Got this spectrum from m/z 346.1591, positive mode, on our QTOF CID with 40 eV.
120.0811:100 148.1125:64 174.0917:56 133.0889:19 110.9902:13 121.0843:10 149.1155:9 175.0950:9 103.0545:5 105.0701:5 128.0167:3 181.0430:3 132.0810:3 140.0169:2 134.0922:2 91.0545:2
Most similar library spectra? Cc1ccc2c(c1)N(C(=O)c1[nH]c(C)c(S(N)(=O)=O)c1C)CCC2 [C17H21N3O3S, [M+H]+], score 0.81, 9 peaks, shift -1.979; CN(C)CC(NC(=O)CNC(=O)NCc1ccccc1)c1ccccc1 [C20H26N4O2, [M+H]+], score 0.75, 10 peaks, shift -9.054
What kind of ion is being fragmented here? [M+H]+
Monoisotopic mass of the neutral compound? 345.1511
Formula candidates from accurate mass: C18H23N3O2S (+2.1 ppm), C17H28ClNO2S (-3.2 ppm), C10H28ClN7S2 (-5.2 ppm), C11H23F3N5O2P (-6.7 ppm), C14H19N9S (+9.9 ppm); 59 CHNOPSFCl formulas within 10 ppm
MolecularFormula: C18H23N3O2S
Peak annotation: 174.0917 C11H12NO+; 148.1125 C10H14N+; 133.0889 C9H11N+; 120.0811 C8H10N+; 110.9902 C5H3OS+
The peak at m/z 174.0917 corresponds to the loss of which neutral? C7H12N2OS
Which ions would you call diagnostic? 91.0545 = benzyl/tropylium
Assigned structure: CN(C)CC(NC(=O)CCNC(=O)c1ccsc1)c1ccccc1
